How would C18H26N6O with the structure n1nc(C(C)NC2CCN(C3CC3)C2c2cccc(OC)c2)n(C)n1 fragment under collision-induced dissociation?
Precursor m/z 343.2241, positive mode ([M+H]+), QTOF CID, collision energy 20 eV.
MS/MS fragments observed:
strong (>30%): 259.181
medium (5-30%): 98.097 343.225 190.123 230.130 214.123 216.139
weak (<5%): 176.108 202.123 232.145 315.219 188.107 204.116
